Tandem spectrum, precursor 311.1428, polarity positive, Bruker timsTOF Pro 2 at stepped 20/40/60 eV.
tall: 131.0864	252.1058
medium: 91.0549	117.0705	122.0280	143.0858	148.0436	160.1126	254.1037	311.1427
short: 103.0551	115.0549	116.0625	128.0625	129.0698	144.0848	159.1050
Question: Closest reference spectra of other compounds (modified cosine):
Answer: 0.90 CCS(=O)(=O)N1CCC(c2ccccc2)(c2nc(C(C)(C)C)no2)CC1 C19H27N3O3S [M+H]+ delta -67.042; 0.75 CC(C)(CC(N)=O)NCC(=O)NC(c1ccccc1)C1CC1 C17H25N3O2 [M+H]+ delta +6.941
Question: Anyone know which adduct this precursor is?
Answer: [M+H]+
Question: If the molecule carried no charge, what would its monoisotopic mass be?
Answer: 310.1351
Question: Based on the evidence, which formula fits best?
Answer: C15H22N2O3S
Question: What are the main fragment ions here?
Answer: 252.1058 C13H18NO2S+, 148.0436 C5H10NO2S+, 131.0864 C10H11+
Question: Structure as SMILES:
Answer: CCS(=O)(=O)N1CCC(C(=O)NC)(c2ccccc2)CC1
